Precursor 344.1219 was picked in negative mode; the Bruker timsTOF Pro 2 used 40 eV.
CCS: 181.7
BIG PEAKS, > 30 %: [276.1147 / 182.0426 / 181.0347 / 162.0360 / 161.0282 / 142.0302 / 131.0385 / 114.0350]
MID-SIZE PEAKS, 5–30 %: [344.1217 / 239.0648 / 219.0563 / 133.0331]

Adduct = [M-H]-
Neutral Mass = 345.1289
Precursor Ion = C18H16F2N3O2-
Fragments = 276.1147 C17H14N3O-, 239.0648 C11H9F2N2O2-, 182.0426 C9H6F2NO-, 181.0347 C9H5F2NO-, 162.0360 C9H5FNO-, 161.0282 C9H4FNO-, 142.0302 C9H4NO-, 114.0350 C8H4N-
Formula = C18H17F2N3O2
Rdbe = 11
Groups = amide, benzene ring, pyridine, indole
Smiles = CC(c1ccccn1)N(C)C(=O)c1cc2c(OC(F)F)cccc2[nH]1
